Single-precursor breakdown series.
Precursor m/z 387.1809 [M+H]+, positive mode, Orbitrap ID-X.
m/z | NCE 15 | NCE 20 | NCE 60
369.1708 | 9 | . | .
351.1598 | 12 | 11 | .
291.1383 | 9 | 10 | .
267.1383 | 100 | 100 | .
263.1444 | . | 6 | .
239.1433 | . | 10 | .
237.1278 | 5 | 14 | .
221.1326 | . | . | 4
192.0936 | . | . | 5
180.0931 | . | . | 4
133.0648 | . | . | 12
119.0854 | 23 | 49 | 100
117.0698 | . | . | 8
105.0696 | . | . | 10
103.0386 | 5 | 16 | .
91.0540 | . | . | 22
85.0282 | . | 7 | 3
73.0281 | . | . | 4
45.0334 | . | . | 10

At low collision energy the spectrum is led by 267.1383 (C18H19O2+); at high energy, 119.0854 (C9H11+) takes over.
Peak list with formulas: 351.1598 C22H23O4+; 291.1383 C20H19O2+; 267.1383 C18H19O2+; 237.1278 C17H17O+; 133.0648 C9H9O+; 119.0854 C9H11+; 105.0696 C8H9+; 103.0386 C4H7O3+
Which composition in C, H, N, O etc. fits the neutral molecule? C22H26O6
Can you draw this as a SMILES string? CCc1ccc(Cc2ccc3c(c2)C2(OC3)OC(CO)C(O)C(O)C2O)cc1
Identity: Tofogliflozin
